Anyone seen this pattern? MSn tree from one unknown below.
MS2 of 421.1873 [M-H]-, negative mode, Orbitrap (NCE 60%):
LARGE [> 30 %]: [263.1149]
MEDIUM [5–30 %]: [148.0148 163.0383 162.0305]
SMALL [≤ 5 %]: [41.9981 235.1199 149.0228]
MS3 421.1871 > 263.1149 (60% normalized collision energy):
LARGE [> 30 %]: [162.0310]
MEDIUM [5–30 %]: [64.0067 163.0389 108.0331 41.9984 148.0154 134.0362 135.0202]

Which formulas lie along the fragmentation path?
C23H25N4O4- -(C11H10O)-> C12H15N4O3-
Formula: C23H26N4O4
Smiles: COc1ccc2ccccc2c1C1NC(=O)NC2=C1C(=O)N(CCN1CCOCC1)C2
